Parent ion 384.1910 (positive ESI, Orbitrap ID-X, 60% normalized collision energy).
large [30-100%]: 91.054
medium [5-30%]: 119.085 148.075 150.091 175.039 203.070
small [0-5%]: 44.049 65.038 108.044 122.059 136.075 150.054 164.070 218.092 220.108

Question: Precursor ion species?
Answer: [M+NH4]+
Question: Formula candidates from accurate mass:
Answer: C11H20F2N8O4 (-1.0 ppm), C21H22N2O4 (-2.1 ppm), C15H27ClF4O3 (-3.6 ppm), C11H23ClF4N6O (+3.8 ppm); 39 CHNOPSFCl formulas within 5 ppm
Question: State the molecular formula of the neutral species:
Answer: C21H22N2O4
Question: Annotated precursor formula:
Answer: C21H26N3O4+
Question: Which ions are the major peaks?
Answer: 203.070 C12H11O3+, 175.039 C10H7O3+, 148.075 C9H10NO+, 119.085 C9H11+, 91.054 C7H7+
Question: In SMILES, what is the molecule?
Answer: CCOc1ccc2oc(C)c(C(=O)Nc3ccc(N(C)C(C)=O)cc3)c2c1
Question: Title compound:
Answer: 5-ETHOXY-2-METHYL-N-[4-(N-METHYLACETAMIDO)PHENYL]-1-BENZOFURAN-3-CARBOXAMIDE
